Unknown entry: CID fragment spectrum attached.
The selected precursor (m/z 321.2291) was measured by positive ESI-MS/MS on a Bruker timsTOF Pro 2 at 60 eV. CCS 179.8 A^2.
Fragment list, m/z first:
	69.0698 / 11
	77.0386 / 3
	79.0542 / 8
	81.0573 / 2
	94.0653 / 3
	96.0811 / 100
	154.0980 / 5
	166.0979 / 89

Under [M+H]+, neutral M equals 321.2291 - 1.0073 = 320.2218 Da.
12 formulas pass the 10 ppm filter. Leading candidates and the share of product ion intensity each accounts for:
C10H28N10S -0.3 ppm, 99%
C17H28N4O2 +1.9 ppm, 100%
C15H27F3N4 +9.5 ppm, 99%
C17H28N4O2 or C10H28N10S? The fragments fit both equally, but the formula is C17H28N4O2 (+1.9 ppm, RDBE 6).
Formulas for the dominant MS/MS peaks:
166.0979 C8H12N3O+, loss of C9H17NO
154.0980 C7H12N3O+, loss of C10H17NO
96.0811 C6H10N+, loss of C11H19N3O2
94.0653 C6H8N+, loss of C11H21N3O2
79.0542 C6H7+, loss of C11H22N4O2
69.0698 C5H9+, loss of C12H20N4O2
Portions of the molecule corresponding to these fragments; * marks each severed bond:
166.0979 *Cn1nc2n(c1=O)CCCCC2
154.0980 *n1nc2n(c1=O)CCCCC2
69.0698 *C(C)C(C)C
The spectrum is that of N-cyclopropyl-N-(3-methylbutan-2-yl)-2-{3-oxo-2H,3H,5H,6H,7H,8H,9H-[1,2,4]triazolo[4,3-a]azepin-2-yl}acetamide, C17H28N4O2, SMILES CC(C)C(C)N(C(=O)Cn1nc2n(c1=O)CCCCC2)C1CC1.
Note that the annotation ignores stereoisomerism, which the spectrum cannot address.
